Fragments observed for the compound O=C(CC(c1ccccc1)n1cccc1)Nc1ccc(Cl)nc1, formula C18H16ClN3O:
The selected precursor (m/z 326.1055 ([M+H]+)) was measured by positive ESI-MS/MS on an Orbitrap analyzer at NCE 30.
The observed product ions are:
strong (>30%): 217.053 105.070 156.081 218.037
medium (5-30%): 155.001 135.044 109.076 68.049
weak (<5%): 129.021 259.064 190.041 181.016 131.049
